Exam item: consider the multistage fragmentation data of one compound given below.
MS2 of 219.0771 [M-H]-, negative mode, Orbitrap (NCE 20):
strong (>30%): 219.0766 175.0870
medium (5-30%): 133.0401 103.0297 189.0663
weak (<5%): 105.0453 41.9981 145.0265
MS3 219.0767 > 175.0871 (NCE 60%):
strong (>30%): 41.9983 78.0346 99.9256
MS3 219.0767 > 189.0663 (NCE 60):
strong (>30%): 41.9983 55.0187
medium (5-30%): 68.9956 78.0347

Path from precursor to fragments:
C11H11N2O3- -(CO2)-> C10H11N2O-
C11H11N2O3- -(CH2O)-> C10H9N2O2-
What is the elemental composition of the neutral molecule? C11H12N2O3
Q: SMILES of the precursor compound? O=C(O)C1CC(=O)N(Cc2cccnc2)C1
